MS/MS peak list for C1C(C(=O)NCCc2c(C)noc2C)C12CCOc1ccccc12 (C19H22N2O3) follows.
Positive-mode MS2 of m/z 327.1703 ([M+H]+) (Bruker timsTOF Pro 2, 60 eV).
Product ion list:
115.0545,999(C9H7+) 141.0704,757(C11H9+) 144.0575,735(C10H8O+) 91.0543,408(C7H7+) 82.0652,384(C5H8N+) 131.0493,300(C9H7O+) 169.0645,206(C12H9O+) 131.0857,176(C10H11+) 168.0574,161(C12H8O+) 129.0702,111(C10H9+) 77.0388,103(C6H5+) 117.0686,103(C9H9+)
